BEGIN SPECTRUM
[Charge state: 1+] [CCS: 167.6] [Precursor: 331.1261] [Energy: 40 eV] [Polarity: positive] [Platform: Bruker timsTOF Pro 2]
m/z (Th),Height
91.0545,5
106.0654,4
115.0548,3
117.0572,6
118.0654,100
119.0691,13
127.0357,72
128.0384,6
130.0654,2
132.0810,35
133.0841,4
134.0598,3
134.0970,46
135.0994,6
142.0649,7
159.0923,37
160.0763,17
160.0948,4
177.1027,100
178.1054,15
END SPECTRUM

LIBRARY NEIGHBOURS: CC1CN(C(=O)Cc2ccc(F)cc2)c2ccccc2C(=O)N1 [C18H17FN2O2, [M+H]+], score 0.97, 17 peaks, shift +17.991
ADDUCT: [M+H]+
FORMULA: C18H16F2N2O2
FRAGMENTS: 177.1027 C10H13N2O+; 127.0357 C7H5F2+; 118.0654 C8H8N+
GROUPS: amide; lactam; benzene ring; aryl fluoride
SMILES: CC1CN(C(=O)Cc2c(F)cccc2F)c2ccccc2C(=O)N1
